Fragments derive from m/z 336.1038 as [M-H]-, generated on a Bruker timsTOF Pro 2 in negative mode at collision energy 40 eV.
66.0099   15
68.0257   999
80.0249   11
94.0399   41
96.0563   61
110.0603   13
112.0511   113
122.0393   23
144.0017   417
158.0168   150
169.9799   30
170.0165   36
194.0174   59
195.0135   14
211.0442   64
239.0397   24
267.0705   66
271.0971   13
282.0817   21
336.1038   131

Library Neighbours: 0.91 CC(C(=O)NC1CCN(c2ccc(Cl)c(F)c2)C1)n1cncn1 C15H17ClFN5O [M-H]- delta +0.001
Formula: C15H17ClFN5O
Precursor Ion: C15H16ClFN5O-
Rdbe: 9
Smiles: CC(C(=O)NC1CCN(c2ccc(F)c(Cl)c2)C1)n1cncn1
